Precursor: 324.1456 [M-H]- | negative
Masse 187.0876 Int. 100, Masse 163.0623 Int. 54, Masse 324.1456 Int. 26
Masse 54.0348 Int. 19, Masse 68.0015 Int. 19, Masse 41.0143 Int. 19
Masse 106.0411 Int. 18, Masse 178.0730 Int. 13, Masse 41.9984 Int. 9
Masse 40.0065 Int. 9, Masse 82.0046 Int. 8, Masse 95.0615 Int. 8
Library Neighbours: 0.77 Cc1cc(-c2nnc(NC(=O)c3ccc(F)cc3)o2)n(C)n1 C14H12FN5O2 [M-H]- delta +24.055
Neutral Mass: 325.1539
Formula: C17H19N5O2
Fragments: 163.0623 C7H7N4O-; 68.0015 C2N2O-; 41.0143 CHN2-
Groups: amide, benzene ring, pyrazole
Smiles: c1(C)cc(-c2nnc(NC(=O)Cc3ccc(C)c(C)c3)o2)n(C)n1
Instrument: Orbitrap ID-X, MSn scans merged into one pseudo-MS2
Collision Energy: stepped or merged NCE 20/30/40/60
